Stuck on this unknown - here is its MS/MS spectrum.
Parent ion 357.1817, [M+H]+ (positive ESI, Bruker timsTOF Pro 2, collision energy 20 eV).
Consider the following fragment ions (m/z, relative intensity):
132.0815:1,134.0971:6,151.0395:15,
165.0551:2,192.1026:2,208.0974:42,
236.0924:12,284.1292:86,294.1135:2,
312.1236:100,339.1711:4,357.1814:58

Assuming [M+H]+, what neutral mass results? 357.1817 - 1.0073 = 356.1744 Da.
For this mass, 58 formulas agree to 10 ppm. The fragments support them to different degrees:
C15H27F3N2O2S -0.3 ppm, 97%
C13H24N8O2S +0.4 ppm, 99%
C20H24N2O4 +2.3 ppm, 99%
C18H26F2N2OS +2.9 ppm, 99%
C15H25ClN6O2 +4.7 ppm, 96%
Result: C20H24N2O4 (+2.3 ppm, RDBE 10). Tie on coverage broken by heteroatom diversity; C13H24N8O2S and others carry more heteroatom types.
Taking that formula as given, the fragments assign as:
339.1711 C20H23N2O3+, loss of water (H2O)
312.1236 C18H18NO4+, loss of dimethylamine or ethylamine (C2H7N)
284.1292 C17H18NO3+, loss of C3H7NO
236.0924 C12H14NO4+, loss of C8H11N
208.0974 C11H14NO3+, loss of C9H11NO
151.0395 C8H7O3+, loss of C12H18N2O
134.0971 C9H12N+, loss of C11H13NO4
Structural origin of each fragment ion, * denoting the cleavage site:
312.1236 *C(=O)c1cccc(OC)c1OCC(=O)Nc1ccc(CC)cc1
284.1292 *c1cccc(OC)c1OCC(=O)Nc1ccc(CC)cc1
236.0924 *C(=O)COc1c(OC)cccc1C(=O)N(C)C
208.0974 *COc1c(OC)cccc1C(=O)N(C)C
Solution: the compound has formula C20H24N2O4 and SMILES CCc1ccc(NC(=O)COc2c(OC)cccc2C(=O)N(C)C)cc1.
